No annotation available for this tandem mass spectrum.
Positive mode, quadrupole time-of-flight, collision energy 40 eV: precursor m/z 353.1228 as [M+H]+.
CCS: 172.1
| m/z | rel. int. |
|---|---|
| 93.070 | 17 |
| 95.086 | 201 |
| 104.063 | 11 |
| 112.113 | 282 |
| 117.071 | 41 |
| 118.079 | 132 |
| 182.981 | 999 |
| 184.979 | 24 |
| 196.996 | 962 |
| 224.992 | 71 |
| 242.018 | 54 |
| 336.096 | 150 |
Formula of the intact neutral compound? C17H25BrN2O. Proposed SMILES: Cc1ccc(CCC(=O)NC(CN)C2CCCC2)c(Br)c1. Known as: N-(2-amino-1-cyclopentylethyl)-3-(2-bromo-4-methylphenyl)propanamide.
